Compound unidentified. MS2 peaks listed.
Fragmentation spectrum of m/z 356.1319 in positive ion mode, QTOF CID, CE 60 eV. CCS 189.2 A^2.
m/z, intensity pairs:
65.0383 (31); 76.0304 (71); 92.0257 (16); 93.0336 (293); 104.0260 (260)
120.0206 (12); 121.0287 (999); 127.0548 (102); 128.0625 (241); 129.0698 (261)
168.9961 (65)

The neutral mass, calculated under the [M+H]+ assumption, is 356.1319 - 1.0073 = 355.1246 Da.
Accurate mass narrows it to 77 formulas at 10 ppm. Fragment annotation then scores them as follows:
C13H21N7OS2 -0.8 ppm, 100%
C20H21NO3S +1.2 ppm, 100%
C15H16F3N5O2 -2.8 ppm, 100%
No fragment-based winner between C20H21NO3S and C13H21N7OS2; C20H21NO3S is assigned (+1.2 ppm, RDBE 11).
Diagnostic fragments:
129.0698 C10H9+, loss of C10H13NO3S
128.0625 C10H8+, loss of C10H14NO3S
127.0548 C10H7+, loss of C10H15NO3S
104.0260 C7H4O+, loss of C13H18NO2S
76.0304 C6H4+, loss of C14H18NO3S
Give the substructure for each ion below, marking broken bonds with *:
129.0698 *C1C2Cc3ccccc3C12
128.0625 *C1C2Cc3ccccc3C12
127.0548 *C1C2Cc3ccccc3C12
104.0260 *C(=O)c1ccc(*)cc1
The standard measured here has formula C20H21NO3S and structure CC(C)S(=O)(=O)c1ccc(C(=O)NC2C3Cc4ccccc4C32)cc1.
